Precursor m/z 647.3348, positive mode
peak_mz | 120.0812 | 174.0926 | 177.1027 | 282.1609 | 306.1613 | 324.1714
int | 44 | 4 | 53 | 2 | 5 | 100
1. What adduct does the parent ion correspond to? [2M+H]+
2. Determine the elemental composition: C19H21N3O2
3. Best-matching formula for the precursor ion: C38H43N6O4+
4. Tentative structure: c1cc(C)ccc1N1CCC(Nc2cccc(NC(C)=O)c2)C1=O
5. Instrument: Bruker timsTOF Pro 2
6. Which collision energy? 20/40/60 eV combined
7. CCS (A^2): 247.9
